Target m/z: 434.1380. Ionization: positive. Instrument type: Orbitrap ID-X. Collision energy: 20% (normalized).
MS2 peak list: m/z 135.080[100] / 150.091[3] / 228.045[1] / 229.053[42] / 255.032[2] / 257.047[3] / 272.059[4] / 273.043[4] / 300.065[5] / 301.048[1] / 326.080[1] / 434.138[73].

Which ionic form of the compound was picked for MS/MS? [M+H]+. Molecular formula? C23H20ClN5O2. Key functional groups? amide, methoxy, benzene ring, pyridine, aryl chloride. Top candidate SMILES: COc1ccc(C(C)NC(=O)c2nnn(-c3ccc(Cl)cc3)c2-c2cccnc2)cc1.
